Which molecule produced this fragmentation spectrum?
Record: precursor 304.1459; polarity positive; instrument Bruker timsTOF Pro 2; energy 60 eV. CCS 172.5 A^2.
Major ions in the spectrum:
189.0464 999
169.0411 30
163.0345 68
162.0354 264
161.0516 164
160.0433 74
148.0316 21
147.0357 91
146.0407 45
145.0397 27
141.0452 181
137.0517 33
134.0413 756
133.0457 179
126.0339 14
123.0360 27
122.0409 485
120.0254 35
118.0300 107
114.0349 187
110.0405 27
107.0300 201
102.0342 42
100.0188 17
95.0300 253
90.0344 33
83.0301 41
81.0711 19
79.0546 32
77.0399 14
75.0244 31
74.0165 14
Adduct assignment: [M+H]+. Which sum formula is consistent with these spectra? C16H18FN3O2. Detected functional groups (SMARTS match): amide; alcohol; benzene ring; pyrrolidine; pyrazole; aryl fluoride. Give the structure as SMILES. CC1(C)C(O)CCN1C(=O)c1cnn(-c2ccccc2F)c1.
